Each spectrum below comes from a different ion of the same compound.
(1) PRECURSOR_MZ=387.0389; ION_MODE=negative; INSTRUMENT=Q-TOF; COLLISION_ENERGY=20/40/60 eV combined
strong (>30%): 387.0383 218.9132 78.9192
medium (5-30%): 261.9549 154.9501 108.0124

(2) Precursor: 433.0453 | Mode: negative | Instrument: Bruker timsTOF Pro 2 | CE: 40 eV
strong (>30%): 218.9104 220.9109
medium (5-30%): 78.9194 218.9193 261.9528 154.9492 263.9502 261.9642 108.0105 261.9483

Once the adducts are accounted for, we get 388.0462 from 387.0389 as [M-H]-; 388.0471 from 433.0453 as [M+HCOO]-.
{"formula": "C15H21BrN2O3S", "fragments": "from the [M+HCOO]- precursor, 261.9528 C8H9BrNO2S-, 218.9104 C6H4BrO2S-, 154.9492 C6H4Br-, 78.9194 Br-", "smiles": "CN(C)S(=O)(=O)c1cc(C(=O)NC2CCCCC2)ccc1Br"}
